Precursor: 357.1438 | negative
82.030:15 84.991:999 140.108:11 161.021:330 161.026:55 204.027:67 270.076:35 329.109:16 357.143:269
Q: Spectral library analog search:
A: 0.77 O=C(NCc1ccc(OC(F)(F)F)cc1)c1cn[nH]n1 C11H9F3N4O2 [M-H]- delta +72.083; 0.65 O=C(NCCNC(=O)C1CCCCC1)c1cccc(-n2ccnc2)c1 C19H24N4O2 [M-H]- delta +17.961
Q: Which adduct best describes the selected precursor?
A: [M-H]-
Q: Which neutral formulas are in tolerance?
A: C18H25F2O3P (+0.4 ppm), C17H21F3N2O3 (+1.8 ppm), C20H26N2S2 (-7.4 ppm), C12H19F5N6O (-8.3 ppm); 74 CHNOPSFCl formulas within 10 ppm
Q: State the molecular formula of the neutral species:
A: C17H21F3N2O3
Q: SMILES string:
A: O=C(NC1CCCC1N1CCC(O)C1)c1ccc(OC(F)(F)F)cc1
Q: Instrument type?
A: Bruker timsTOF Pro 2
Q: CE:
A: 40 eV
Q: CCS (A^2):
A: 182.4
